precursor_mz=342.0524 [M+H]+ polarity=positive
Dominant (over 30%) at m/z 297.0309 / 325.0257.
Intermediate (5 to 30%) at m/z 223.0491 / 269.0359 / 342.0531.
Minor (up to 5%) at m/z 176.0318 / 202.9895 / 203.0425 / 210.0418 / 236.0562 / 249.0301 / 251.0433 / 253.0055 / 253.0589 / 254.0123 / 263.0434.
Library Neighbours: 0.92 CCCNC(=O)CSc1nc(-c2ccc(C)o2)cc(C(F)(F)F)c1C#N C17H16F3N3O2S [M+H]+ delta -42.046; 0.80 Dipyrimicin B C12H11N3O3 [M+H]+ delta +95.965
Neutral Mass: 341.0446
Formula: C14H10F3N3O2S
Precursor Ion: C14H11F3N3O2S+
Fragments: 325.0257 C14H8F3N2O2S+; 297.0309 C13H8F3N2OS+; 269.0359 C12H8F3N2S+; 254.0123 C11H5F3N2S+; 253.0589 C12H8F3N2O+; 253.0055 C13H5N2O2S+; 251.0433 C12H6F3N2O+
Groups: amide; nitrile; thioether; pyridine; furan; trifluoromethyl
Smiles: Cc1ccc(-c2cc(C(F)(F)F)c(C#N)c(SCC(N)=O)n2)o1
Instrument: Bruker timsTOF Pro 2
Collision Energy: stepped 20/40/60 eV
Ccs: 172.2
